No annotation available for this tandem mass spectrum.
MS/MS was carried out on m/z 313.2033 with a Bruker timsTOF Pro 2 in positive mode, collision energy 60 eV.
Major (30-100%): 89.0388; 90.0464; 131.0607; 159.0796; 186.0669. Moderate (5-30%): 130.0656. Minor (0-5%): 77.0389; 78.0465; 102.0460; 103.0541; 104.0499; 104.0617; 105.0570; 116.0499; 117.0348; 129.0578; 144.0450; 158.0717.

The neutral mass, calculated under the [M+H-H2O]+ assumption, is 313.2033 + 17.0033 = 330.2066 Da.
Within 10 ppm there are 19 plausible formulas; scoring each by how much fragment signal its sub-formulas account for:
C9H28FN8O2P +2.7 ppm, 61%
C18H26N4O2 +3.1 ppm, 100%
C11H23FN10O +7.7 ppm, 85%
Peak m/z 117.0348 is consistent with C8H5O+, a subformula of C18H26N4O2 but not of C11H23FN10O.
Looks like C18H26N4O2 is the answer: fragments fit, +3.1 ppm, RDBE 8.
Observed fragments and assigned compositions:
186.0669 C10H8N3O+, loss of C8H17N
159.0796 C11H11O+, loss of C7H14N4
131.0607 C8H7N2+, loss of C10H18N2O
90.0464 C7H6+, loss of C11H19N4O
89.0388 C7H5+, loss of C11H20N4O
Formula C18H26N4O2 - structure CC1CCCCN1Cc1ccccc1CNC(=O)C1CNC(=O)N1.
